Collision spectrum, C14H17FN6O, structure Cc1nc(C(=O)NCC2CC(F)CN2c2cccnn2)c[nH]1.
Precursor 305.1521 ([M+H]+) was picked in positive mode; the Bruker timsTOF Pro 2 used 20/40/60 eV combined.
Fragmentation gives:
m/z 305.1529; height 100; assignment C14H18FN6O+ / m/z 180.0938; height 87; assignment C9H11FN3+ / m/z 160.0876; height 55 / m/z 109.0401; height 36; assignment C5H5N2O+ / m/z 197.1204; height 18; assignment C9H14FN4+ / m/z 82.0654; height 16; assignment C5H8N+ / m/z 285.1466; height 9; assignment C14H17N6O+ / m/z 81.0451; height 7; assignment C4H5N2+ / m/z 132.0562; height 6; assignment C7H6N3+ / m/z 223.0993; height 6; assignment C10H12FN4O+ / m/z 80.0498; height 5; assignment C5H6N+ / m/z 177.1140; height 4; assignment C9H13N4+
